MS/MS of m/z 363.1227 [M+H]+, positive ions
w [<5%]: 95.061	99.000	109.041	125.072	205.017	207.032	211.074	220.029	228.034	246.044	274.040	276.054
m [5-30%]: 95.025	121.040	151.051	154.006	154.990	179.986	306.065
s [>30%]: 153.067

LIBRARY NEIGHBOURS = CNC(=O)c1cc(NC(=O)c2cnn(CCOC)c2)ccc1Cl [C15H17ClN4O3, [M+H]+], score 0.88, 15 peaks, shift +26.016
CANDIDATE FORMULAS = C17H19ClN4O3 (+2.4 ppm), C15H16ClFN8 (-4.5 ppm), C17H19ClF4N2 (-5.2 ppm), C15H23O8P (+6.5 ppm), C18H19F5S (+7.3 ppm); 117 CHNOPSFCl formulas within 10 ppm
FORMULA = C17H19ClN4O3
SMILES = COCCn1cc(C(=O)Nc2ccc(Cl)c(C(=O)NC3CC3)c2)cn1
INSTRUMENT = Bruker timsTOF Pro 2
COLLISION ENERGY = 40 eV
CCS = 185.2
